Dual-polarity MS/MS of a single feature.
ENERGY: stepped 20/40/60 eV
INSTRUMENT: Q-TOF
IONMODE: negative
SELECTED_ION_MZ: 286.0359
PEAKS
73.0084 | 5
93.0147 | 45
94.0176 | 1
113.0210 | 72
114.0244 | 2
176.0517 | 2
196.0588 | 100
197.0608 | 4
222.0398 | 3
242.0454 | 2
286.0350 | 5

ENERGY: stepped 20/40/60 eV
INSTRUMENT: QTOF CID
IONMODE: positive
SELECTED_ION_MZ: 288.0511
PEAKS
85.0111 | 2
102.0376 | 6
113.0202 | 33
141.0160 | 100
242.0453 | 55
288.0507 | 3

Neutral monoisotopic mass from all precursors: 287.0432 from 286.0359 as [M-H]-, 287.0438 from 288.0511 as [M+H]+.
Best-fit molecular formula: C12H11F2NO3S. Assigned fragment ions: from the [M+H]+ precursor, 242.0453 C11H10F2NOS+, 113.0202 C6H3F2+, 102.0376 C4H8NS+. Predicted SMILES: O=C(NC1(C(=O)O)CCSC1)c1cc(F)ccc1F.
